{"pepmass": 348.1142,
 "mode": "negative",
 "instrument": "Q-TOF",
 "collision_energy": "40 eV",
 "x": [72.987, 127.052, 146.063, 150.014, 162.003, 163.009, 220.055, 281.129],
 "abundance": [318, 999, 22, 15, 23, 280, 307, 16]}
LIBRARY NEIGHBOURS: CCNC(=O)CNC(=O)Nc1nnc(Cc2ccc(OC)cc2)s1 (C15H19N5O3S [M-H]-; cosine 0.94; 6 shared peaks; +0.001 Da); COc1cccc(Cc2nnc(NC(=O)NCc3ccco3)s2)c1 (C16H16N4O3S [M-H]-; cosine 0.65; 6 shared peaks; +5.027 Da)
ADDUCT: [M-H]-
CANDIDATE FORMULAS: C15H19N5O3S (+1.8 ppm), C20H16FN3O2 (-3.4 ppm), C8H22ClFN7O3P (+5.9 ppm); 80 CHNOPSFCl formulas within 10 ppm
FORMULA: C15H19N5O3S
FRAGMENTS: 220.055 C10H10N3OS-; 127.052 C5H7N2O2-
SMILES: CCNC(=O)CNC(=O)Nc1nnc(Cc2cccc(OC)c2)s1
